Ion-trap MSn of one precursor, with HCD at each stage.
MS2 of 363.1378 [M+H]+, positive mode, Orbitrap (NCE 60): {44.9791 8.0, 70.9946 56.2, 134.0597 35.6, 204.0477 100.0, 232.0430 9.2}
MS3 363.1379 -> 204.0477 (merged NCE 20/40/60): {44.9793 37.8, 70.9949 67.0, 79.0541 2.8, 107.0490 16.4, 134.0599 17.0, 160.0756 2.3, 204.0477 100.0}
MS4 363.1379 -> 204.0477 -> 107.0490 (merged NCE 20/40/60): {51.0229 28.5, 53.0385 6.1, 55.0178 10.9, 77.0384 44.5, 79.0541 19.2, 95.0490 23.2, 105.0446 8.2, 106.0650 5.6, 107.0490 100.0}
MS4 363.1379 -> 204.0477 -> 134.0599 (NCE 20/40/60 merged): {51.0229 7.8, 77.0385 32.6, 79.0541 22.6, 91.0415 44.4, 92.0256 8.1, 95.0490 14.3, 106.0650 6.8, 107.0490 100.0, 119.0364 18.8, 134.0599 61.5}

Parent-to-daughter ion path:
C18H23N2O4S+ -(C7H13NO3)-> C11H10NOS+ -(C4H3NS)-> C7H7O+
C18H23N2O4S+ -(C7H13NO3)-> C11H10NOS+ -(C3H2S)-> C8H8NO+
1. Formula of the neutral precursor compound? C18H22N2O4S
2. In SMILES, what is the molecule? O(C)c1ccccc1-c1nc(CC(=O)NC(CC(C)C)C(=O)O)cs1
